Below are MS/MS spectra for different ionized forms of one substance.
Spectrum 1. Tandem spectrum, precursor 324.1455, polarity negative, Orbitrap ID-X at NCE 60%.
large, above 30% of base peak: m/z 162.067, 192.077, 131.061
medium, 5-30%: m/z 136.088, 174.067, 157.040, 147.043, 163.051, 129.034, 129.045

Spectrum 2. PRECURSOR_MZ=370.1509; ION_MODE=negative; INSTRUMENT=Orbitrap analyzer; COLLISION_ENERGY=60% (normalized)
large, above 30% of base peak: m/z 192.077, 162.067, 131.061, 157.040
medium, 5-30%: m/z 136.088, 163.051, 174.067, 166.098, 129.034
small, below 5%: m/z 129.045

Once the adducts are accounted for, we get 325.1528 from 324.1455 as [M-H]-; 325.1527 from 370.1509 as [M+HCOO]-.
Anyone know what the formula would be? C17H19N5O2
Which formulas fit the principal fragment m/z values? from the [M-H]- precursor, 192.077 C9H10N3O2-, 174.067 C9H8N3O-, 162.067 C8H8N3O-, 136.088 C7H10N3-, 131.061 C8H7N2-
Annotation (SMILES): O=C(Cc1ccc2cn[nH]c2c1)Nc1cc(C2CCOCC2)[nH]n1
